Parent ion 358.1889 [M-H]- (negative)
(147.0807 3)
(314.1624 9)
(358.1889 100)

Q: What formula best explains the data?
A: C18H25N5O3
Q: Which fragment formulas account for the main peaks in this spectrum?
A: 314.1624 C16H20N5O2-
Q: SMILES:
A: Cc1noc(C2(C)CCN(C(=O)c3n[nH]c4c3CC(C)OC4C)CC2)n1
Q: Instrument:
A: Orbitrap ID-X
Q: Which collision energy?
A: NCE 20
